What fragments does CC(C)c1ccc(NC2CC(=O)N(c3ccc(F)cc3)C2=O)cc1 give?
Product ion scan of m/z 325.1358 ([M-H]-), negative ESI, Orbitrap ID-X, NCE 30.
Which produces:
masses = np.array([110.041, 134.097, 160.112, 162.035, 164.051, 186.091, 188.107, 190.030, 191.038, 214.086, 228.119, 283.124, 325.135])
heights = np.array([64, 82, 25, 11, 7, 2, 6, 57, 3, 13, 2, 100, 8])
assignment = ["C6H5FN-", "C9H12N-", "C11H14N-", "", "", "C12H12NO-", "C12H14NO-", "", "", "C13H12NO2-", "", "C17H16FN2O-", "C19H18FN2O2-"]
